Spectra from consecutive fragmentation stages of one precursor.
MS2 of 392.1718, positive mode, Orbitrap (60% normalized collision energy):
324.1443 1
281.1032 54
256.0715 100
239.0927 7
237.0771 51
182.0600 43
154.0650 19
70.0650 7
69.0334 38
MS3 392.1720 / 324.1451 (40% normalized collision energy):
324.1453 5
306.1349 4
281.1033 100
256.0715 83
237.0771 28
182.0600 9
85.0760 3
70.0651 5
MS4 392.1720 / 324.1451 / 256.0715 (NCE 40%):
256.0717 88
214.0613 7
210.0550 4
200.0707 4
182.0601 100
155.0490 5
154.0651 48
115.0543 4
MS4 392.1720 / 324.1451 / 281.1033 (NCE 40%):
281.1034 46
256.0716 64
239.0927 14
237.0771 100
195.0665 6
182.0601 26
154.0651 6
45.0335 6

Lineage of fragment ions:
C21H22N5O3+, minus C4H4O gives C17H18N5O2+, minus C2H5N gives C15H13N4O2+
ADDUCT	[M+H]+
FORMULA	C21H21N5O3
SMILES	O=C(c1cc2nc(-c3ccccc3)cc(=O)n2[nH]1)N1CCN(C(=O)C2CC2)CC1
NAME	2-(4-cyclopropanecarbonylpiperazine-1-carbonyl)-5-phenyl-4H,7H-pyrazolo[1,5-a]pyrimidin-7-one
